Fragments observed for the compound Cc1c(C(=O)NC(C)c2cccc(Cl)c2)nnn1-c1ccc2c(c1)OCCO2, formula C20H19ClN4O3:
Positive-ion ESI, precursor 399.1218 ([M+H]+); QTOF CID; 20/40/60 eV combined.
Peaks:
TALL: 139.0320 [C8H8Cl+], 160.0403, 188.0571, 216.0665, 244.0727, 261.0994
MEDIUM: 77.0393 [C6H5+], 103.0550 [C8H7+], 132.0454 [C8H6NO+], 134.0609 [C8H8NO+], 162.0563, 176.0716, 190.0877, 262.0961
SHORT: 175.0637
